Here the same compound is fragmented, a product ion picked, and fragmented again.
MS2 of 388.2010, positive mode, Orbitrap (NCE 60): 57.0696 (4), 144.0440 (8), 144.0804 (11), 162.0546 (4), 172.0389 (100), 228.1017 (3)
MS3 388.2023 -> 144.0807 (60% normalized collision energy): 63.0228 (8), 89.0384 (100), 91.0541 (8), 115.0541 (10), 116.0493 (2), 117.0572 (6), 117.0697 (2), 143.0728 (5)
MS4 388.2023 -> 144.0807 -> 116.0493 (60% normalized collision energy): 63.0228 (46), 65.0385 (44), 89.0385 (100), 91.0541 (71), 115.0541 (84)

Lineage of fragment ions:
C24H26N3O2+ -(C14H16N2O2)-> C10H10N+ -(C2H4)-> C8H6N+
Question: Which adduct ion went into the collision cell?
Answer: [M+H]+
Question: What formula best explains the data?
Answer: C24H25N3O2
Question: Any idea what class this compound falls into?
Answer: Isoquinolines and derivatives / Isoquinolones and derivatives
Question: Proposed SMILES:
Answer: c1c(C(=O)NCCc2c[nH]c3ccccc23)c2ccccc2c(=O)n1CC(C)C
